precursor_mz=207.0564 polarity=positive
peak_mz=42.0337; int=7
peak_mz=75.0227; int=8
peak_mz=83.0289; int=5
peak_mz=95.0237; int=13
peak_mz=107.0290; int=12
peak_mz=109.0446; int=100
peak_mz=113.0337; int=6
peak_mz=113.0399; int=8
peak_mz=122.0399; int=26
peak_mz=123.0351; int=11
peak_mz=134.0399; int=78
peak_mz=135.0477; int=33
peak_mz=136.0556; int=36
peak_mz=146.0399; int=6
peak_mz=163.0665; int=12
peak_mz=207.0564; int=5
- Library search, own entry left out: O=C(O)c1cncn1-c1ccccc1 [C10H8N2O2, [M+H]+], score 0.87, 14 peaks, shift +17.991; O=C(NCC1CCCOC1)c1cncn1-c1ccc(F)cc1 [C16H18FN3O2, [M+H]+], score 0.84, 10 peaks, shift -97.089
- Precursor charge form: [M+H]+
- Formula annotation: C10H7FN2O2
- Substructure-indicative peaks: 109.0446 = fluorobenzyl
- Translate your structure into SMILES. c1ncn(-c2ccc(F)cc2)c1C(=O)O
- Instrument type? Orbitrap ID-X
- CE: NCE 60
